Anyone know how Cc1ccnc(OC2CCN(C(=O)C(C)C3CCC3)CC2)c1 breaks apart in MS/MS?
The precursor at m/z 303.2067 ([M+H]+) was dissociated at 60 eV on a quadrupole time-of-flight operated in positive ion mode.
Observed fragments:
mz,intensity
82.0664,51
83.0868,111
84.0824,571
92.0504,999
110.0612,983
